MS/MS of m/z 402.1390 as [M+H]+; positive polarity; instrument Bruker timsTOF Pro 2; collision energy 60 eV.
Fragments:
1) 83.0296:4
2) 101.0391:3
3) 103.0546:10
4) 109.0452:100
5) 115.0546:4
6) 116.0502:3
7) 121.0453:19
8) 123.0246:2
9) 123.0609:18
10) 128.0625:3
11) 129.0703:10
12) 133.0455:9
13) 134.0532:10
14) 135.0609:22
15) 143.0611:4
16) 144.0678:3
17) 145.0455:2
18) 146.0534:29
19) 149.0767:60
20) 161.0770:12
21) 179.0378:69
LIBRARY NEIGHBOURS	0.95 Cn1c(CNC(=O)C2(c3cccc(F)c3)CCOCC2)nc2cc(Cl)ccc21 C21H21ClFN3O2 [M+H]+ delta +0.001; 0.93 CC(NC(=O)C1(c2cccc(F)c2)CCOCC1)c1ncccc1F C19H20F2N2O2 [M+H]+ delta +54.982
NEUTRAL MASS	401.1306
CANDIDATE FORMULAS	C15H26Cl2F5NO (+1.4 ppm), C21H21ClFN3O2 (+2.7 ppm), C14H27NO10S (-9.6 ppm); 136 CHNOPSFCl formulas within 10 ppm
FORMULA	C21H21ClFN3O2
SMILES	Cn1c(CNC(=O)C2(c3cccc(F)c3)CCOCC2)nc2cccc(Cl)c21
